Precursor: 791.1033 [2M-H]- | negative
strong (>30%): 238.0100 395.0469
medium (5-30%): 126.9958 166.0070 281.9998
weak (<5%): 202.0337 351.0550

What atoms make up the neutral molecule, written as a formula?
C17H17ClN2O5S
Product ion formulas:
238.0100 C11H9ClNOS-, 126.9958 C6H4ClO-
What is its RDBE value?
10
Proposed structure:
Cc1nc(COc2ccc(Cl)cc2)sc1C(=O)N1CCOCC1C(=O)O
Which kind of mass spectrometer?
Bruker timsTOF Pro 2
CE:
stepped 20/40/60 eV
Collision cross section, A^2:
261.6
